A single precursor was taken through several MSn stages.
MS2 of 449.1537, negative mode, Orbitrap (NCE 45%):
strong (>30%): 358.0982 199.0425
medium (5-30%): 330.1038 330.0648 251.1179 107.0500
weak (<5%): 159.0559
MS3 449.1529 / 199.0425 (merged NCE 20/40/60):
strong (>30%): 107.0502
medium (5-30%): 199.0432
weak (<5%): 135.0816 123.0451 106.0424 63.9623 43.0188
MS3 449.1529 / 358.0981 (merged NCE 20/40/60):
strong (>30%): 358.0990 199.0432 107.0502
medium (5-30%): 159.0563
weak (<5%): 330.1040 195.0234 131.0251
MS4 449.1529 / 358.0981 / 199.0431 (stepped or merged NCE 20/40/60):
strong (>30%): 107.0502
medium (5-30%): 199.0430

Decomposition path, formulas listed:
C25H25N2O4S-, minus C16H14N2O gives C9H11O3S-
C25H25N2O4S-, minus C7H7 gives C18H18N2O4S-, minus C9H7N2O gives C9H11O3S-
Q: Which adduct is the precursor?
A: [M-H]-
Q: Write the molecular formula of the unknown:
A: C25H26N2O4S
Q: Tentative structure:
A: CCOc1ccc(C)cc1S(=O)(=O)Nc1ccc2c(c1)CCC(=O)N2Cc1ccccc1
